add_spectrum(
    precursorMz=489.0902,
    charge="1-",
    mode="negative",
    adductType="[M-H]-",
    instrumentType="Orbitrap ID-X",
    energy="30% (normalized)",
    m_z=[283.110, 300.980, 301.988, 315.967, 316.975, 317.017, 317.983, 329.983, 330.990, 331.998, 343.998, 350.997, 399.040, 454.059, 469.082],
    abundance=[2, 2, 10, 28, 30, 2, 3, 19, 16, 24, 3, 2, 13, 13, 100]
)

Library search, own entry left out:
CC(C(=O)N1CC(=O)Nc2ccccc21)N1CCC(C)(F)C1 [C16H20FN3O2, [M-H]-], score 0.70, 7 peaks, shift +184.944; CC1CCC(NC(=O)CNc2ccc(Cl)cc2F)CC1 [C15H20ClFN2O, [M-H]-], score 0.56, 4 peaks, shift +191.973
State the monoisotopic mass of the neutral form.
490.0975
Which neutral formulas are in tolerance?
C23H21Cl2FN4O3 (0.0 ppm), C18H26ClF2O9P (+0.8 ppm), C26H19ClF4O3 (+3.2 ppm); 251 CHNOPSFCl formulas within 5 ppm
Formula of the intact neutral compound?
C23H21Cl2FN4O3
Which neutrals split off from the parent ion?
FH (hydrogen fluoride) to 469.082
Compound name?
Poziotinib
Tentative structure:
C=CC(=O)N1CCC(Oc2cc3c(Nc4ccc(Cl)c(Cl)c4F)ncnc3cc2OC)CC1
